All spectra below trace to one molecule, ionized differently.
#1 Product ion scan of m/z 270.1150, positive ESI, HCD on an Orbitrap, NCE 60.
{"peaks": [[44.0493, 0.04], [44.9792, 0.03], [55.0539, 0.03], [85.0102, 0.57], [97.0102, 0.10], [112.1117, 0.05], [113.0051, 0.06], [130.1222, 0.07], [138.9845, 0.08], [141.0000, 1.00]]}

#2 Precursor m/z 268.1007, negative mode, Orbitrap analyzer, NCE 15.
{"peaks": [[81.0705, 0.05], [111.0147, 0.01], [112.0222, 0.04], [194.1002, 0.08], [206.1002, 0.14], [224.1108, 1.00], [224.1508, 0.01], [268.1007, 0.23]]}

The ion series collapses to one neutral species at 269.1077 from 270.1150 as [M+H]+, 269.1080 from 268.1007 as [M-H]-.
Identify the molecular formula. C13H19NO3S. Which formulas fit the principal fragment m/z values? from the [M-H]- precursor, 224.1108 C12H18NOS-, 206.1002 C12H16NS-, 194.1002 C11H16NS-, 112.0222 C5H6NS-, 81.0705 C6H9-. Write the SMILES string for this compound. s1ccc(CN2CCCCCC2CO)c1C(=O)O.
